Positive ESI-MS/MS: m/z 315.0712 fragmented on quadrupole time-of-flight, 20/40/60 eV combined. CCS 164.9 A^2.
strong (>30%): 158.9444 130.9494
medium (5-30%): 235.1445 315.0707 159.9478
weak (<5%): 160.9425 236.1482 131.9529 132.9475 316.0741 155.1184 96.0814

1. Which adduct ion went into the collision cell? [M+H]+
2. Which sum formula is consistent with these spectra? C13H19BrN2O2
3. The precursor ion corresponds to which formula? C13H20BrN2O2+
4. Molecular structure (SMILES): NC(=O)CCC1CCCN(Cc2ccc(Br)o2)C1
5. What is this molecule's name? 3-{1-[(5-bromofuran-2-yl)methyl]piperidin-3-yl}propanamide
